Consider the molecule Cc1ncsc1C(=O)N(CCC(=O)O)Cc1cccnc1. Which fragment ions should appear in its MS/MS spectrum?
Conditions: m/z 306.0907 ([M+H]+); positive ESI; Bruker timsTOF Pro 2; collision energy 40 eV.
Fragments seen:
92.050=23 [C6H6N+]
94.066=4 [C6H8N+]
98.007=12 [C4H4NS+]
126.002=100 [C5H4NOS+]
234.070=4 [C11H12N3OS+]
CCS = 170.0
